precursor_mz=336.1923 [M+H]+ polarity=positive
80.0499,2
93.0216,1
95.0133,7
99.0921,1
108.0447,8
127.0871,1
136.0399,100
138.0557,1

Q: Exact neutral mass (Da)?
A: 335.1845
Q: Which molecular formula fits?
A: C17H25N3O4
Q: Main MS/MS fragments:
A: 136.0399 C7H6NO2+; 108.0447 C6H6NO+; 95.0133 C5H3O2+
Q: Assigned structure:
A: COc1ccc(C(=O)N2CCCN(C(=O)OCC(C)C)CC2)cn1
Q: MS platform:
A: Bruker timsTOF Pro 2
Q: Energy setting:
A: 40 eV
Q: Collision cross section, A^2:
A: 182.6
